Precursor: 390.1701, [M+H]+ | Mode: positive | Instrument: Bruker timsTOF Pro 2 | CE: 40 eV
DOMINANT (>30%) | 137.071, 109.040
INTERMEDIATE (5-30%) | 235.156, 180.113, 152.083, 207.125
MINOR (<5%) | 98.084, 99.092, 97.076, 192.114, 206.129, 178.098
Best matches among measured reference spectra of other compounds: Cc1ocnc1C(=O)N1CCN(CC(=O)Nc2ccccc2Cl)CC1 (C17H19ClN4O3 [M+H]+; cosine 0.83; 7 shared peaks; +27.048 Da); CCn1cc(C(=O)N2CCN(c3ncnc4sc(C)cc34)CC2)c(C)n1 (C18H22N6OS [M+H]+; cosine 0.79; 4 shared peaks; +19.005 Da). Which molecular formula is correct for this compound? C19H24ClN5O2. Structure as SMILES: CCn1nc(C)cc1C(=O)N1CCN(CC(=O)Nc2ccccc2Cl)CC1.
